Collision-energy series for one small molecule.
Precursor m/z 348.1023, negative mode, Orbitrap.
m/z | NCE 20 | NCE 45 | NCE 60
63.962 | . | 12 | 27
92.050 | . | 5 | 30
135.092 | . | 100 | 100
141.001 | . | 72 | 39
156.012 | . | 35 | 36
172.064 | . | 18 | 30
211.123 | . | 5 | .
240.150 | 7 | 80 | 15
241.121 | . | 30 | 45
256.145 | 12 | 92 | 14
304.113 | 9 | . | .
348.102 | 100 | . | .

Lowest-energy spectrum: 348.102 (C16H18N3O4S-) on top. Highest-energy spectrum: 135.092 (C8H11N2-) on top.
adduct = [M-H]-
formula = C16H19N3O4S
smiles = Cc1[nH]c(C2CCN(S(=O)(=O)c3ccccc3)CC2)nc1C(=O)O
